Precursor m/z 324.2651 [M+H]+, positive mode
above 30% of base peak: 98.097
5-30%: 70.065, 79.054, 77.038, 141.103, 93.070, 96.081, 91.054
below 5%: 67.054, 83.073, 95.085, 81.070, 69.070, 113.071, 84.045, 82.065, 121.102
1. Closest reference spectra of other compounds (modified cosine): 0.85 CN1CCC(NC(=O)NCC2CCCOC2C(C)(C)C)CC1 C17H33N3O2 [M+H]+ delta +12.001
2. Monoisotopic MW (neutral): 323.2573
3. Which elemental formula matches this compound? C18H33N3O2
4. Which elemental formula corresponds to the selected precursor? C18H34N3O2+
5. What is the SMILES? C1CCCC2(C1)C(NC(=O)NC1CCN(C)CC1)CC2OCC
6. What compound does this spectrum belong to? 3-{3-ethoxyspiro[3.5]nonan-1-yl}-1-(1-methylpiperidin-4-yl)urea
7. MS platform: Bruker timsTOF Pro 2
8. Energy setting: 60 eV
9. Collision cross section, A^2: 186.1
